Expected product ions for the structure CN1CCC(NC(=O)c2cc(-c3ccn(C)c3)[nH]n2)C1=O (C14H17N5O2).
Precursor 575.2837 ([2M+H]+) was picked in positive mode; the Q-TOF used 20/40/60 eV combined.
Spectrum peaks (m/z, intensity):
Intense (over 30%)	174.066,288.145
Moderate (5 to 30%)	98.060,270.137
Collision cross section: 247.0
